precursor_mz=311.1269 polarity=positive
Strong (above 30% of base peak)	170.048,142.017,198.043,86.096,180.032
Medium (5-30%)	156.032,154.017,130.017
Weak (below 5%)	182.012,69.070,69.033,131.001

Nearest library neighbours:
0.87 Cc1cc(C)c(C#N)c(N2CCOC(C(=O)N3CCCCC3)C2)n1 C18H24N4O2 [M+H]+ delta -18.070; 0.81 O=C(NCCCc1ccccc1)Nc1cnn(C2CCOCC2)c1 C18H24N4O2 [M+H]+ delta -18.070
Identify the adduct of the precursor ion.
[M+H]+
Monoisotopic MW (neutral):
310.1197
Possible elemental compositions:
C14H19ClN4O2 (-0.1 ppm), C12H20F6S (+2.0 ppm), C13H23ClO6 (+4.2 ppm); 23 CHNOPSFCl formulas within 5 ppm
Neutral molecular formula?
C14H19ClN4O2
Deduced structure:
O=C(C1CN(c2ncc(Cl)cn2)CCO1)N1CCCCC1
Instrument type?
Orbitrap ID-X
CE:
60% (normalized)
